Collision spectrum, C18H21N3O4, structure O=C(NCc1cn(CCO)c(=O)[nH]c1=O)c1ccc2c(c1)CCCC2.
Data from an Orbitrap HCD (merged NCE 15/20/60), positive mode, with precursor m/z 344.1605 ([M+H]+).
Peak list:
344.1605: 10 C18H22N3O4+, 176.1071: 93 C11H14NO+, 169.0607: 100 C7H9N2O3+, 159.0803: 56 C11H11O+, 149.0960: 9, 126.0548: 8, 100.0391: 12, 91.0540: 27 C7H7+
